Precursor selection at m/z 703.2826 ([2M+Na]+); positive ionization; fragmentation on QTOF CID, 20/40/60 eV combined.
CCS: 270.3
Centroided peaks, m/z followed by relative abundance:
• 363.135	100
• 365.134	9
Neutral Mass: 340.1457
Formula: C16H24N2O4S
